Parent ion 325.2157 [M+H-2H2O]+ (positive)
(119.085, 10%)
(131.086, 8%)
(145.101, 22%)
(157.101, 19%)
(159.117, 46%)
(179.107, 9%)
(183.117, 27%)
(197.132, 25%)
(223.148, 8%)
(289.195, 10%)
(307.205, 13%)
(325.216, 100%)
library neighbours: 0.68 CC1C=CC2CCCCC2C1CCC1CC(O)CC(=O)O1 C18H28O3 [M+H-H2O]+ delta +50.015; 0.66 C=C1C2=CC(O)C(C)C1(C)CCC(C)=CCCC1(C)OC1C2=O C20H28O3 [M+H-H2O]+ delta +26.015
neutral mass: 360.2301
formula: C22H32O4
precursor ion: C22H29O2+
class: Fatty Acyls / Eicosanoids
smiles: CC#CCC(C)C(O)C=CC1C(O)CC2CC(=CCCCC(=O)O)CC21
name: Iloprost
instrument: Orbitrap ID-X
collision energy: NCE 20%
